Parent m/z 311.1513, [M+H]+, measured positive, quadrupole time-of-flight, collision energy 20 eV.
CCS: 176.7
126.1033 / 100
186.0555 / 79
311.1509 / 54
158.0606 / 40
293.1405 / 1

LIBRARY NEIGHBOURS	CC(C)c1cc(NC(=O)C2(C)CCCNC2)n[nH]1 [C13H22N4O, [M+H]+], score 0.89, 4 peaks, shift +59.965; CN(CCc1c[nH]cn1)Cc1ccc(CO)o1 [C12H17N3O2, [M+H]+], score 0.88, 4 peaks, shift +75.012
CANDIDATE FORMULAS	C13H26O6S (-3.2 ppm), C17H18N4O2 (+3.4 ppm), C14H28ClO3P (-7.9 ppm), C22H18N2 (-9.6 ppm); 32 CHNOPSFCl formulas within 10 ppm
FORMULA	C17H18N4O2
FRAGMENTS	186.0555 C11H8NO2+, 158.0606 C10H8NO+, 126.1033 C6H12N3+
RDBE	11
GROUPS	amide; benzene ring; pyridine; pyrazole
SMILES	CCc1cc(NC(=O)Cc2cc3ccccc3[nH]c2=O)n(C)n1
NAME	N-(3-ethyl-1-methyl-1H-pyrazol-5-yl)-2-(2-oxo-1,2-dihydroquinolin-3-yl)acetamide
